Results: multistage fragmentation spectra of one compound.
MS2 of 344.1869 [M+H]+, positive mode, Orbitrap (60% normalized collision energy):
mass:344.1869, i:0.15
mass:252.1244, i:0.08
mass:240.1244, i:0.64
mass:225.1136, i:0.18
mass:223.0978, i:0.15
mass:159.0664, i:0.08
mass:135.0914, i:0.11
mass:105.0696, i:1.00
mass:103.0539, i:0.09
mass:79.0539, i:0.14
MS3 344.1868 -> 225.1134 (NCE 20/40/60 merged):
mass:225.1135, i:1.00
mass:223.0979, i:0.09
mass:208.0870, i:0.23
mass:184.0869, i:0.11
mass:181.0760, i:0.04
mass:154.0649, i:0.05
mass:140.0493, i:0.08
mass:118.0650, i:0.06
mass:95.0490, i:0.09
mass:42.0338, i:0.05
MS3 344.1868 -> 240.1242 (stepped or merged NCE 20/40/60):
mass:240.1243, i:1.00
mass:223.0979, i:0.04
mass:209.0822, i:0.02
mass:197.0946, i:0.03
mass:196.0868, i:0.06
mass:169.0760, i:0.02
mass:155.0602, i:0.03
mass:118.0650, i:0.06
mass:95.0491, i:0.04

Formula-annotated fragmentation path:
C21H22N5+ -(C8H9N)-> C13H13N4+
C21H22N5+ -(C8H8)-> C13H14N5+
{"formula": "C21H21N5", "smiles": "Cc1nnc(NCCc2ccccc2)c2nn(-c3ccccc3)c(C)c12"}
